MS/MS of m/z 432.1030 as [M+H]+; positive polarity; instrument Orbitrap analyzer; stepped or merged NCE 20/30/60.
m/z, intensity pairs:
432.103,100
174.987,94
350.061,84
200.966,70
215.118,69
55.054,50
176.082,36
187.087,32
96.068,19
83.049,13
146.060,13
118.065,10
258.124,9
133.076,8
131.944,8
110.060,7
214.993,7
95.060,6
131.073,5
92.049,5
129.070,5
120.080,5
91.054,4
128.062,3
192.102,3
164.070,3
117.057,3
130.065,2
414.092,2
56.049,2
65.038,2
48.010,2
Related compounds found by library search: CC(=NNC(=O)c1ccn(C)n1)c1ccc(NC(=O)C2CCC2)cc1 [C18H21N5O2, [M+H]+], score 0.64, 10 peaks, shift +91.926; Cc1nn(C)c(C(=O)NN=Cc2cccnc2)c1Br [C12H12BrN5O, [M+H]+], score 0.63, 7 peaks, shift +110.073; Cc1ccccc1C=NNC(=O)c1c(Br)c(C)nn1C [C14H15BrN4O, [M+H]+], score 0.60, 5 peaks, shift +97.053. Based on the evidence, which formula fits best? C19H22BrN5O2. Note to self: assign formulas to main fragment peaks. 350.061 C14H17BrN5O+, 215.118 C13H15N2O+, 200.966 C6H6BrN2O+, 187.087 C11H11N2O+, 176.082 C9H10N3O+, 174.987 C5H8BrN2+, 96.068 C5H8N2+, 55.054 C4H7+. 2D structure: N(C(=O)C1CCC1)c1cccc(C(C)=NNC(=O)c2c(Br)c(C)nn2C)c1.
